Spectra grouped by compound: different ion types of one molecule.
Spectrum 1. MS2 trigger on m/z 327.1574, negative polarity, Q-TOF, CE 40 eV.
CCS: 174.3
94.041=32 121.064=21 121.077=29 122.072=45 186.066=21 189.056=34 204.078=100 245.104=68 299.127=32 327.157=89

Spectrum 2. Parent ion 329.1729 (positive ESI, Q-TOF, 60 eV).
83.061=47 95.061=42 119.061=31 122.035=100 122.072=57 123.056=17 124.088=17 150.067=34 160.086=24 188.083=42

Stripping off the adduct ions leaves 328.1647 from 327.1574 as [M-H]-; 328.1656 from 329.1729 as [M+H]+.
{"formula": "C16H20N6O2", "fragments": "from the [M+H]+ precursor, 188.083 C10H10N3O+; 122.072 C6H8N3+; 122.035 C5H4N3O+; 95.061 C5H7N2+; 83.061 C4H7N2+", "smiles": "CN1C(=O)CC(C(=O)N2CCCc3n[nH]cc32)C1c1nccn1C"}
